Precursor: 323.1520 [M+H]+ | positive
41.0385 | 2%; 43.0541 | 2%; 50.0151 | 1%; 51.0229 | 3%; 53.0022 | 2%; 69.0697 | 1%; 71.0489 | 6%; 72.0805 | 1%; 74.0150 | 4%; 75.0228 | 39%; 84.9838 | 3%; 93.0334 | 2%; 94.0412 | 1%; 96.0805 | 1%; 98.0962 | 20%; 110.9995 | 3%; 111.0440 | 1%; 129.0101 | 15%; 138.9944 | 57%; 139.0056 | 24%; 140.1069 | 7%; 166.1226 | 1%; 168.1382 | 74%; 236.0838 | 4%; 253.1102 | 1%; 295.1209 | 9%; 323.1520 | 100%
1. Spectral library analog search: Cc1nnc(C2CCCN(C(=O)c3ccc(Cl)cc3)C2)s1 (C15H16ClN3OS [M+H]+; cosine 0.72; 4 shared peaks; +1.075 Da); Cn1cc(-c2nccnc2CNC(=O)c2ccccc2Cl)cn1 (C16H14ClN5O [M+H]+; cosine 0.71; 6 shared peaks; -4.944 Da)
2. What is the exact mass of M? 322.1448
3. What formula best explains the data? C17H23ClN2O2
4. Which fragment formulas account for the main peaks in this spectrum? 295.1209 C15H20ClN2O2+; 168.1382 C10H18NO+; 138.9944 C7H4ClO+; 98.0962 C6H12N+; 75.0228 C6H3+
5. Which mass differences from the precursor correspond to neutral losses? C2H4 (ethylene) to 295.1209
6. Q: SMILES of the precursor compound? O=C(NCC1CCN(C2CCOC2)CC1)c1ccccc1Cl
7. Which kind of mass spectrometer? Orbitrap ID-X, MSn scans merged into one pseudo-MS2
8. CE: stepped or merged NCE 20/40/45/60
